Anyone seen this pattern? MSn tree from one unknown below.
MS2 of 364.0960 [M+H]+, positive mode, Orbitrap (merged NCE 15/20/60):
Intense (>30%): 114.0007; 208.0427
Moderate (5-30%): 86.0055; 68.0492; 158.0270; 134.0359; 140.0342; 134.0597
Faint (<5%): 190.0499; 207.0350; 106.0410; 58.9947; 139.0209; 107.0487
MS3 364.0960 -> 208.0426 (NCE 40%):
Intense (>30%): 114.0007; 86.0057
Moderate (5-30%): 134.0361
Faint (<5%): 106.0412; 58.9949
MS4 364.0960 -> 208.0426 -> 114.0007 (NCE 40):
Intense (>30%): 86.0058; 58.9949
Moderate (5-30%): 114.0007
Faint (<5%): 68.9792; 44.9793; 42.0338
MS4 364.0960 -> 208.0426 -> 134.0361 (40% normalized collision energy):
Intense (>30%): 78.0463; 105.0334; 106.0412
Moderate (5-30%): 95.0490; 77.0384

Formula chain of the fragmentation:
C16H18N3O5S+ -(C6H8N2O3)-> C10H10NO2S+ -(C6H6O)-> C4H4NOS+
C16H18N3O5S+ -(C6H8N2O3)-> C10H10NO2S+ -(C2H4NS)-> C8H6O2+
- Which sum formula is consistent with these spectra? C16H17N3O5S
- Compound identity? cefadroxil
- Inferred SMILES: CC1=C(C(=O)O)N2C(=O)C(NC(=O)C(N)c3ccc(O)cc3)C2SC1
